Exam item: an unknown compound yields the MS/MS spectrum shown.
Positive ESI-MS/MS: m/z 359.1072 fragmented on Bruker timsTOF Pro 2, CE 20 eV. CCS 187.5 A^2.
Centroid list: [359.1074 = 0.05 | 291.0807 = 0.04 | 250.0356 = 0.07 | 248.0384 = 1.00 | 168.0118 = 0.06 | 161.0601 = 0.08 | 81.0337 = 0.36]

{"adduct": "[M+H]+", "fragments": "291.0807 C14H15N2O3S+, 248.0384 C12H10NO3S+, 168.0118 C7H6NO2S+, 81.0337 C5H5O+", "formula": "C18H18N2O4S", "rdbe": "11", "groups": "amide, furan, thiophene", "name": "N2,N5-bis[(furan-2-yl)methyl]-N2,N5-dimethylthiophene-2,5-dicarboxamide", "smiles": "CN(Cc1ccco1)C(=O)c1ccc(C(=O)N(C)Cc2ccco2)s1"}
